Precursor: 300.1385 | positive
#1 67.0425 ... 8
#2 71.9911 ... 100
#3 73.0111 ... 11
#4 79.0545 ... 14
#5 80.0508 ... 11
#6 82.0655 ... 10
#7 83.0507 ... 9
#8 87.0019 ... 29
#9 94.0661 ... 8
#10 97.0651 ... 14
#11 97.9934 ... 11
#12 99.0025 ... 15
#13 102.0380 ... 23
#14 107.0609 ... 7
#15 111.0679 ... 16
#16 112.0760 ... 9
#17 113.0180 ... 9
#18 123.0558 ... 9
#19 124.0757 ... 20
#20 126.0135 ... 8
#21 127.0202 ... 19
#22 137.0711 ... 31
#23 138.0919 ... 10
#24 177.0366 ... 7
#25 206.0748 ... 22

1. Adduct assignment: [M+H]+
2. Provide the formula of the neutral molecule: C13H21N3O3S
3. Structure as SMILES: COCc1nsc(N2CC(C)OC3(CCCOC3)C2)n1
4. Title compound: 4-[3-(methoxymethyl)-1,2,4-thiadiazol-5-yl]-2-methyl-1,8-dioxa-4-azaspiro[5.5]undecane
5. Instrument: Bruker timsTOF Pro 2
6. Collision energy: 60 eV
7. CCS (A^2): 163.9
